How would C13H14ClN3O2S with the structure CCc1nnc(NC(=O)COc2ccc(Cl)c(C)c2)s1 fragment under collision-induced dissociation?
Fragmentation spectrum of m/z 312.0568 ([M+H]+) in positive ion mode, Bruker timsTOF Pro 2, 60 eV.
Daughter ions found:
70.0526;0.48  72.0031;0.03  73.0106;0.43  73.9931;0.03  75.0021;0.14  84.9853;0.26  85.9694;0.05  88.0212;0.05  89.0385;0.34  91.0542;0.24  96.0560;0.04  98.9994;0.14  113.0170;0.51  125.0154;0.70  128.0297;0.33  129.0357;1.00  142.0440;0.15
Ion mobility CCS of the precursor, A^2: 176.8
